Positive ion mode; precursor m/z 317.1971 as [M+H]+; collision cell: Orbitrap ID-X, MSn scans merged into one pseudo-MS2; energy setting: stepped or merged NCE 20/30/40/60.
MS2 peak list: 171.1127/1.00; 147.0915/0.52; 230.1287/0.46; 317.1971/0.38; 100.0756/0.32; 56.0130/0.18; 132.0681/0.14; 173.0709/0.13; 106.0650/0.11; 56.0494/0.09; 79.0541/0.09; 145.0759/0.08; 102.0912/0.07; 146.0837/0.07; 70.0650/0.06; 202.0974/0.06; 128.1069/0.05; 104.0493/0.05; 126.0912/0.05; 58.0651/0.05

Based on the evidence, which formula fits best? C17H24N4O2
Best-matching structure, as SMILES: C(CNC(=O)Nc1cn(C)c2ccccc12)CN1CCOCC1
